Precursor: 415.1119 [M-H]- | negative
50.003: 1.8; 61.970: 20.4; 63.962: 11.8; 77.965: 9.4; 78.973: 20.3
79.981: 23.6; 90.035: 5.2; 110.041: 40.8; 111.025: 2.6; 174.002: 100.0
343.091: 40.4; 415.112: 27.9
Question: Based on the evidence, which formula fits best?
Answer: C21H21FN2O4S
Question: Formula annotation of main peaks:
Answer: 79.981 H2NO2S-, 78.973 HNO2S-, 61.970 NOS-
Question: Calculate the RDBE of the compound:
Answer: 12
Question: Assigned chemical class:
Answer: Carbazoles
Question: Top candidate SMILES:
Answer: O=C(O)CCn1c2c(c3ccccc31)CC(NS(=O)(=O)c1ccc(F)cc1)CC2
Question: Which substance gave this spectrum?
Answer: Ramatroban
Question: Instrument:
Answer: Orbitrap ID-X, MSn scans merged into one pseudo-MS2
Question: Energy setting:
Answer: stepped or merged NCE 20/30/40/60
